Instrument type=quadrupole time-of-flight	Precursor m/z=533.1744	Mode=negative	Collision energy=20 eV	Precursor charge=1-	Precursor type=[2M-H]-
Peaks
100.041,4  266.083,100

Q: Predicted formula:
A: C13H14FNO4
Q: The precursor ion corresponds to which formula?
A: C26H27F2N2O8-
Q: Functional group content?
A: carboxylic acid, amide, methoxy, benzene ring, aryl fluoride
Q: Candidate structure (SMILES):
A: C(=O)(Cc1ccc(OC)c(F)c1)NC1(C(=O)O)CC1
Q: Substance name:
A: 1-[2-(3-fluoro-4-methoxyphenyl)acetamido]cyclopropane-1-carboxylic acid
